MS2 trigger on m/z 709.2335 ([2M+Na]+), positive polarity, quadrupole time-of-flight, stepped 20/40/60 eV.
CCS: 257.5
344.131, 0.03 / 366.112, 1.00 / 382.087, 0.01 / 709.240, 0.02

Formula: C19H18FNO4
Fragments: 366.112 C19H18FNNaO4+
